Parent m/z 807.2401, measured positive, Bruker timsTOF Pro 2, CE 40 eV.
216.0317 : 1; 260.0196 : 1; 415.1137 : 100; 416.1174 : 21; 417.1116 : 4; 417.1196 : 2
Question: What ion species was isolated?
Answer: [2M+Na]+
Question: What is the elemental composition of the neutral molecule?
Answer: C18H21ClN4O4
Question: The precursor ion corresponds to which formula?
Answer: C36H42Cl2N8NaO8+
Question: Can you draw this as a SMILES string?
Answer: C1COCCC1N(CCC(=O)O)C(=O)c1nc(C)n(-c2ccc(Cl)cc2)n1
